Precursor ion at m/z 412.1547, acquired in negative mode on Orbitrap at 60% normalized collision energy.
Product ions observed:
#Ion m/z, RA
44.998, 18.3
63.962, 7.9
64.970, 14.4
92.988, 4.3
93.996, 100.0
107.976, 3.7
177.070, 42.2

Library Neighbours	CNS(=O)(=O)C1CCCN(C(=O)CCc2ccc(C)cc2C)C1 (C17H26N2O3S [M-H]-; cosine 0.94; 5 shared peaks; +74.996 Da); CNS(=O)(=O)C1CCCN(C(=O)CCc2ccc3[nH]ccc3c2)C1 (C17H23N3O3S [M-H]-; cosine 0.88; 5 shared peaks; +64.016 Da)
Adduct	[M+HCOO]-
Formula	C17H25N3O4S
Fragments	177.070 C6H13N2O2S-, 93.996 CH4NO2S-, 92.988 CH3NO2S-, 64.970 HO2S-, 63.962 O2S-
Smiles	O=S(=O)(NC)C1CCN(C(=O)NC2COc3c(C)cccc3C2)CC1
